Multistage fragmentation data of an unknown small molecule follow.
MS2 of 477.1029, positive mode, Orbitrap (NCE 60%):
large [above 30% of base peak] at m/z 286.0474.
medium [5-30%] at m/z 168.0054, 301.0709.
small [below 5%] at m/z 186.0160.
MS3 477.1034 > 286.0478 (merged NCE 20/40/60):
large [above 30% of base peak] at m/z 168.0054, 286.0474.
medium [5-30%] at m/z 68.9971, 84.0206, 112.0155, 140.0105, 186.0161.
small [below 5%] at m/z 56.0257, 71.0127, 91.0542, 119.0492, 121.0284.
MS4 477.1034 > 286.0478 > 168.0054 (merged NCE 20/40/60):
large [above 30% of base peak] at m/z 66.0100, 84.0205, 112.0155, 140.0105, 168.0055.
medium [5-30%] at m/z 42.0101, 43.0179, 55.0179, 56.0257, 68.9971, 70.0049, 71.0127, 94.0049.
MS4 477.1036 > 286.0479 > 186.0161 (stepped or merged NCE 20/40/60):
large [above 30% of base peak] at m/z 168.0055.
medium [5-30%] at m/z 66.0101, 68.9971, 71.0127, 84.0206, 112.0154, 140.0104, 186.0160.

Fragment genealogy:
C22H21O12+ -(C7H11O6)-> C15H10O6+
Q: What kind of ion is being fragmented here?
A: [M+H]+
Q: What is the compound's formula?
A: C22H20O12
Q: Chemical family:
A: Flavonoids / Flavonoid glycosides
Q: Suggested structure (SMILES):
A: COc1c(OC2OC(C(=O)O)C(O)C(O)C2O)cc2oc(-c3ccccc3O)cc(=O)c2c1O
